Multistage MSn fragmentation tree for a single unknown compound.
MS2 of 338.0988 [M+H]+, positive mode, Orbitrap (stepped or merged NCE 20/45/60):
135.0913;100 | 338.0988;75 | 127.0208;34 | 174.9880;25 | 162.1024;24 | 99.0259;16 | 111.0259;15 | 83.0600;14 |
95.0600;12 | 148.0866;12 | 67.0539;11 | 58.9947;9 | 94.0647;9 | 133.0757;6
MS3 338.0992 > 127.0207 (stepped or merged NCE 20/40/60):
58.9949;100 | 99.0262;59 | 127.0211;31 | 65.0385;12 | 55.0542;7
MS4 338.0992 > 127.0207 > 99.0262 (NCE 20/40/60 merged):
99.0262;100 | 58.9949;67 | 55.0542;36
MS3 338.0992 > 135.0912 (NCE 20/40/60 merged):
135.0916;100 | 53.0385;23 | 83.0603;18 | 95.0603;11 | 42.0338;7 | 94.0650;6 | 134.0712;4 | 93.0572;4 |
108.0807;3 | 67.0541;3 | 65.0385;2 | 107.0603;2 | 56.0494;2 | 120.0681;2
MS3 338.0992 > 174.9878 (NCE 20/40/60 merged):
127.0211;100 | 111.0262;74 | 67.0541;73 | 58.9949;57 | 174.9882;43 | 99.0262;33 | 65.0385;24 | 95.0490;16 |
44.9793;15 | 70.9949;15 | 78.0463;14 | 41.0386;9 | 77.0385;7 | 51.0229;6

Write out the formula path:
C15H20N3O2S2+ -(C7H9NO2S2)-> C8H11N2+
C15H20N3O2S2+ -(C9H13N3)-> C6H7O2S2+
1. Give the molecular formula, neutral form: C15H19N3O2S2
2. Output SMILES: n1cc(C2=CCCN(S(=O)(=O)c3sc(C)cc3C)C2)cn1C
